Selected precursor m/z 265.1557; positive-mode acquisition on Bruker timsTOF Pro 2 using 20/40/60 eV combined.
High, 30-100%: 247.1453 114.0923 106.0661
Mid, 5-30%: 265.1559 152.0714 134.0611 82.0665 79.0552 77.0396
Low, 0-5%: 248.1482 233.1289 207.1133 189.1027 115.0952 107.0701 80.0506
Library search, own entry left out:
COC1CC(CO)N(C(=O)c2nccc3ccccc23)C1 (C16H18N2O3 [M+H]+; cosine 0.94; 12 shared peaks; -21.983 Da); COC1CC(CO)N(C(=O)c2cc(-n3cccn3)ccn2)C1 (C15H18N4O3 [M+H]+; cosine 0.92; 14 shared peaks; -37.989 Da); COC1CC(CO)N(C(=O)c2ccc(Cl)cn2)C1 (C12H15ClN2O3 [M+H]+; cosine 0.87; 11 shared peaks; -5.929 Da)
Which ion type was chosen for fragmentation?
[M+H]+
Which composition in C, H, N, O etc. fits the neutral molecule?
C14H20N2O3
Interpreted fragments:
247.1453 C14H19N2O2+, 114.0923 C6H12NO+, 106.0661 C7H8N+, 82.0665 C5H8N+, 77.0396 C6H5+
Parent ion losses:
H2O (water) to 247.1453
Which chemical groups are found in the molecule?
amide; alcohol; methoxy; pyridine; pyrrolidine
Predicted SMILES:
c1cnc(C(=O)N2CC(OC)CC2CO)cc1CC
